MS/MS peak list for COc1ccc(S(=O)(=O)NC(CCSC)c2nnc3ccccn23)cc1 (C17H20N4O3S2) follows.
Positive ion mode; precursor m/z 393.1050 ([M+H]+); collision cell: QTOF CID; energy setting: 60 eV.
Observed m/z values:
77.0387 31
78.0340 17
92.0258 14
93.0450 35
107.0496 24
120.0563 100
123.0443 15
146.0719 34
Collision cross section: 190.2
